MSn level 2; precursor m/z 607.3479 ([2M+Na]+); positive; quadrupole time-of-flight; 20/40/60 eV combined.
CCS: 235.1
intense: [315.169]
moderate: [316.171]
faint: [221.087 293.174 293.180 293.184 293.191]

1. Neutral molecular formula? C16H24N2O3
2. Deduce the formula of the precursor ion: C32H48N4NaO6+
